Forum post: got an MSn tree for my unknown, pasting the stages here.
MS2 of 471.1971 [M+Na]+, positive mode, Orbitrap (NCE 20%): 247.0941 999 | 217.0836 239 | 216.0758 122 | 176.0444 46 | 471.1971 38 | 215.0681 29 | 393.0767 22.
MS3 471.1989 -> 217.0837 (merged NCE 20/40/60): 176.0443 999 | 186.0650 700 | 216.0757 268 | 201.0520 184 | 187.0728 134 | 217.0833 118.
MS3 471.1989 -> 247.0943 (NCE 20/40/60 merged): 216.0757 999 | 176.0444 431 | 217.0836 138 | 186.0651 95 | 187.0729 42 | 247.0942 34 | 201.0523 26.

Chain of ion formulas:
C24H32NaO8+ -(C13H18O5)-> C11H14NaO3+
C24H32NaO8+ -(C12H16O4)-> C12H16NaO4+
Formula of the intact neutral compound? C24H32O8. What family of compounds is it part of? Organic oxygen compounds > Organooxygen compounds. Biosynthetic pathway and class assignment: Shikimates and Phenylpropanoids / Lignans / Neolignans. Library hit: Isoasatone A. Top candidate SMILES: C=CCC12C=C(OC)C(=O)C(OC)(OC)C1C1C(C=CC)=CC2(OC)C(=O)C1(OC)OC.
